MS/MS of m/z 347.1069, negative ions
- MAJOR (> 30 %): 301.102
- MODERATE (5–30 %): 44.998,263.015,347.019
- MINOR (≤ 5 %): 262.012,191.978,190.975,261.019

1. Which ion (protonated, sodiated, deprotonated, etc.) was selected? [M+HCOO]-
2. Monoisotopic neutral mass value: 302.1089
3. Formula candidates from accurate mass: C16H18N2O2S (-0.7 ppm), C7H20FN6O2PS (-1.0 ppm), C8H20ClFN6OS (-1.6 ppm); 24 CHNOPSFCl formulas within 5 ppm
4. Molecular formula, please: C16H18N2O2S
5. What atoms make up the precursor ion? C17H19N2O4S-
6. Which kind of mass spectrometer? Orbitrap ID-X
7. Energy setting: NCE 20%
